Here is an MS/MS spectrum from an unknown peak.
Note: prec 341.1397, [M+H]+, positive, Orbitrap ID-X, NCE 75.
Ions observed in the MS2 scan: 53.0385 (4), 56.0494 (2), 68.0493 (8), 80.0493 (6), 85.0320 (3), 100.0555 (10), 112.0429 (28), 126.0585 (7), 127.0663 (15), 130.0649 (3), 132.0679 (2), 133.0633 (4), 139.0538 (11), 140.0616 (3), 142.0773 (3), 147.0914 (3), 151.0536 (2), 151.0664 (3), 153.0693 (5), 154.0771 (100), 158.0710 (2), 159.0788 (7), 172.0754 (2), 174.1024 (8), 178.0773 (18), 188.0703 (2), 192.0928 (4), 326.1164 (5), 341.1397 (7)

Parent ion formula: C18H18FN4O2+. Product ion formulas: 178.0773 C9H9FN3+; 154.0771 C7H9FN3+; 112.0429 C5H5FN2+. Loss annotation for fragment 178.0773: C9H9NO2. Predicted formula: C18H17FN4O2. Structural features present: imide, benzene ring, pyrrolidine, pyrimidine, aryl fluoride. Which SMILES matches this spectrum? CCc1ncnc(N2CC3C(=O)N(c4ccccc4)C(=O)C3C2)c1F.
